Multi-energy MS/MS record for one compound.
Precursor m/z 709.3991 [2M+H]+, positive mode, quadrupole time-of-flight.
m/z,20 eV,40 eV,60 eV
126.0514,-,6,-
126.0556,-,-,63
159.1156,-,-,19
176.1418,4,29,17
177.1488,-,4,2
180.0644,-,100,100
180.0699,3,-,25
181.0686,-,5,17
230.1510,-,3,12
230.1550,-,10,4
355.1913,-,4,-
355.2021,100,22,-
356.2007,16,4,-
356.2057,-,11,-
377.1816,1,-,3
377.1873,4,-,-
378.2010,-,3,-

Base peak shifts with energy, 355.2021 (C21H27N2O3+) first, then 180.0644 (C9H10NO3+) at the top of the ramp.
Formula	C21H26N2O3
Smiles	Cc1ccc(C2CCCCN2C(=O)CCn2c(C)cc(O)cc2=O)cc1
